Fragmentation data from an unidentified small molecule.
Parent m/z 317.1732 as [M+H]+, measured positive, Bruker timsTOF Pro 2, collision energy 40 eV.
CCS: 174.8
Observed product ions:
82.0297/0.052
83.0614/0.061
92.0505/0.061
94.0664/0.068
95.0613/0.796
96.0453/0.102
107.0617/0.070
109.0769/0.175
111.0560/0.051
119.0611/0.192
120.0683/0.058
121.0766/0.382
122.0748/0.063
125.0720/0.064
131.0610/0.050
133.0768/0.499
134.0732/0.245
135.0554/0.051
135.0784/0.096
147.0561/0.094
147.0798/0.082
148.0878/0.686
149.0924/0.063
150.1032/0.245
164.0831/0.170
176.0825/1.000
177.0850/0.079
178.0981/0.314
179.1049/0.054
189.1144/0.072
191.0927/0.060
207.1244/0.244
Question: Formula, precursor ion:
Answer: C15H21N6O2+
Question: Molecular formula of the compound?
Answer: C15H20N6O2
Question: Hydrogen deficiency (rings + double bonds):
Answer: 9
Question: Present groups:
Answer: lactam, secondary amine, pyrazole
Question: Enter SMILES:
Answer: CN1C(=O)CC(NCc2nc(C3CC3)no2)C1c1ccnn1C
